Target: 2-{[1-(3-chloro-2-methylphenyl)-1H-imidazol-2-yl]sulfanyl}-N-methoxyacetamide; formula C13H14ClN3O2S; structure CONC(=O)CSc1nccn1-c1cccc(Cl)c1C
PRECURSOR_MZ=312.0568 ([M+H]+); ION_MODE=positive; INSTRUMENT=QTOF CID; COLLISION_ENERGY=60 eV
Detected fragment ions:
  {115.0546, 14%}
  {116.0590, 11%}
  {128.0502, 12%}
  {156.0687, 100%} C10H8N2+
  {164.0264, 12%}
  {169.0767, 16%}
  {191.0376, 15%} C10H8ClN2+
  {203.0376, 14%}
